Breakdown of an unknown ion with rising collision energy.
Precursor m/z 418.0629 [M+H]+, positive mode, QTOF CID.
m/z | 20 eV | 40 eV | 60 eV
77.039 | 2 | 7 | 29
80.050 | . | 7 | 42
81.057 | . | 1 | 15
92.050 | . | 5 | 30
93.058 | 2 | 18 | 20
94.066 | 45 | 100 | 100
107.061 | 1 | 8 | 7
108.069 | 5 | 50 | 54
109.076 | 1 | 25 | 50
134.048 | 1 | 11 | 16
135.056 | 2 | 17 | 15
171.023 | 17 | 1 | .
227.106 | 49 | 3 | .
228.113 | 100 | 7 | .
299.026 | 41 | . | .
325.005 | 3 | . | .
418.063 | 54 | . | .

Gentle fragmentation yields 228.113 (C13H14N3O+) as the main ion, while stronger fragmentation makes 94.066 (C6H8N+) the main ion.
FRAGMENTS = 299.026 C12H12ClN2O3S+, 228.113 C13H14N3O+, 135.056 C7H7N2O+, 109.076 C6H9N2+, 108.069 C6H8N2+, 94.066 C6H8N+, 93.058 C6H7N+, 92.050 C6H6N+
FORMULA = C19H16ClN3O4S
SMILES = O=C(Nc1ccccc1)Nc1cccc(NS(=O)(=O)c2cccc(Cl)c2O)c1
